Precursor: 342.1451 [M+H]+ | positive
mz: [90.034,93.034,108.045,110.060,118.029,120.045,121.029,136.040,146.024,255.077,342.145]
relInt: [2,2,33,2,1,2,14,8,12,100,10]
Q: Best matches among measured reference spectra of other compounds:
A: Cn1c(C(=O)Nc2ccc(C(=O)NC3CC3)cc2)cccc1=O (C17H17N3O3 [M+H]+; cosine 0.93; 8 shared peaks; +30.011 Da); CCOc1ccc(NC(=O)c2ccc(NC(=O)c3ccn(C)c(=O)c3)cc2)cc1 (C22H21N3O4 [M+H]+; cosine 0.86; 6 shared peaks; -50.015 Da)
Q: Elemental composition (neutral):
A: C18H19N3O4
Q: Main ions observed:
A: 255.077 C14H11N2O3+, 146.024 C8H4NO2+, 136.040 C7H6NO2+, 121.029 C7H5O2+, 108.045 C6H6NO+
Q: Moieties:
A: amide, benzene ring, pyridine, morpholine
Q: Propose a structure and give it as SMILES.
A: O1CCN(C(=O)c2ccc(NC(=O)c3cccc(=O)n3C)cc2)CC1
Q: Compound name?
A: 1-methyl-N-[4-(morpholine-4-carbonyl)phenyl]-6-oxo-1,6-dihydropyridine-2-carboxamide
Q: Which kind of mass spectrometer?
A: Bruker timsTOF Pro 2
Q: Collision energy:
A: 20/40/60 eV combined
Q: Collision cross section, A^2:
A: 174.5
